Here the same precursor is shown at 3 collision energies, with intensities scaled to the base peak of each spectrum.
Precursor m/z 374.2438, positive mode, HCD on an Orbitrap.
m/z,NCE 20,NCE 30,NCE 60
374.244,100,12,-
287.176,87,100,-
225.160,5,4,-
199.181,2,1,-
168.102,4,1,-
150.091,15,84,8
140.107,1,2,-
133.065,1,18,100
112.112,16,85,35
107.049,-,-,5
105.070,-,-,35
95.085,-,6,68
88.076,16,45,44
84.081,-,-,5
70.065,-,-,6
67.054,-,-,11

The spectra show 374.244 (C21H32N3O3+) as the strongest signal at low energy, with 133.065 (C9H9O+) taking its place at high energy.
- Which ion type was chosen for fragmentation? [M+H]+
- Formula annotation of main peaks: 287.176 C17H23N2O2+, 150.091 C9H12NO+, 133.065 C9H9O+, 112.112 C7H14N+, 105.070 C8H9+, 95.085 C7H11+, 88.076 C4H10NO+, 67.054 C5H7+
- Proposed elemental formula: C21H31N3O3
- Which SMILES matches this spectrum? O=C(NCC1(N2CCOCC2)CCCCC1)NC1COc2ccccc2C1
